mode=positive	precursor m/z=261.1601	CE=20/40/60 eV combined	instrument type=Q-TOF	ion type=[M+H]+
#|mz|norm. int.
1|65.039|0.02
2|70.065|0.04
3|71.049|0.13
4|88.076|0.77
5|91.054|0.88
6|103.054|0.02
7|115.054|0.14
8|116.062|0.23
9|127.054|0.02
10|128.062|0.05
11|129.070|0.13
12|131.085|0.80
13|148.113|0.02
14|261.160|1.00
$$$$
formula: C15H20N2O2
smiles: c1ccc2c(c1)C(C)C(NC(=O)NC1CCOC1)C2
